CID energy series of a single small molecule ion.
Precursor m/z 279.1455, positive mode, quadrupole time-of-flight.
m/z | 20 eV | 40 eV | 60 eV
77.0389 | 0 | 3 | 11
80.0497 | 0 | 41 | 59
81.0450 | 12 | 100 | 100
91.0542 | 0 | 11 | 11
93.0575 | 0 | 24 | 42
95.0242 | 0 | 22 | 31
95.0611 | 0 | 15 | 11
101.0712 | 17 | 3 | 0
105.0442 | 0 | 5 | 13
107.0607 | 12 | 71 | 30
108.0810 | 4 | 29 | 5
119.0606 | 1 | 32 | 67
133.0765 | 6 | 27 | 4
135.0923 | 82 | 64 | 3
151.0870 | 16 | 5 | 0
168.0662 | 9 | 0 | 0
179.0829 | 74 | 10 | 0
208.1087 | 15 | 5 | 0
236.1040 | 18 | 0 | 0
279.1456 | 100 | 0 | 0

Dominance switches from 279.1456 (C13H19N4O3+) to 81.0450 (C4H5N2+) across the collision energy range.
ADDUCT: [M+H]+
FORMULA: C13H18N4O3
SMILES: CN1CN(C(=O)C2CCCOC2c2cn[nH]c2)CC1=O
